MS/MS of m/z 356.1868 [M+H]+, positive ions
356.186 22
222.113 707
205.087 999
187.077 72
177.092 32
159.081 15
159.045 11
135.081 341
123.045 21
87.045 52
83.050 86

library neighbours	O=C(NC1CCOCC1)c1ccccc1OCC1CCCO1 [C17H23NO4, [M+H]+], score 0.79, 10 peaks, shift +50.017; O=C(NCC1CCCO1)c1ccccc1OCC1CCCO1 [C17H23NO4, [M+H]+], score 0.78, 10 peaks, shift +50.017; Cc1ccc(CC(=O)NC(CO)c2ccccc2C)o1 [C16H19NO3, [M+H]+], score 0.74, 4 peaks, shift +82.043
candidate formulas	C14H22F5N5 (0.0 ppm), C16H28F3NO2S (+0.7 ppm), C21H25NO4 (+3.3 ppm); 43 CHNOPSFCl formulas within 10 ppm
formula	C21H25NO4
smiles	Cc1cc(CNC(=O)c2ccccc2OCC2CCCO2)cc(C)c1O
name	N-[(4-hydroxy-3,5-dimethylphenyl)methyl]-2-[(oxolan-2-yl)methoxy]benzamide
instrument	Bruker timsTOF Pro 2
collision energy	20 eV
ccs	193.3
